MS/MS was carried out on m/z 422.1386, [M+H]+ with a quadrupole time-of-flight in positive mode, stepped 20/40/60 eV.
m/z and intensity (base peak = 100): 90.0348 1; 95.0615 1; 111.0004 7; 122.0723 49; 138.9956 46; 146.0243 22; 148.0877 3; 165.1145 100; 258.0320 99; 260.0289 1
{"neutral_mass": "421.1306", "precursor_ion": "C22H21ClN5O2+", "formula": "C22H20ClN5O2", "smiles": "O=C(Nc1ccccc1C(=O)N1CCN(c2ncccn2)CC1)c1ccc(Cl)cc1"}
